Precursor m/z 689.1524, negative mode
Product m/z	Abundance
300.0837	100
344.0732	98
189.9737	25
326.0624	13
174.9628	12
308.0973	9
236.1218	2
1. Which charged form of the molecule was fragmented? [2M-H]-
2. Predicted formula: C15H20ClNO4S
3. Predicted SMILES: O=C(O)CCCC1CCCCN1S(=O)(=O)c1ccc(Cl)cc1
4. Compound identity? 4-[1-(4-chlorobenzenesulfonyl)piperidin-2-yl]butanoic acid
5. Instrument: Bruker timsTOF Pro 2
6. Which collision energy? 60 eV
7. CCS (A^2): 243.3
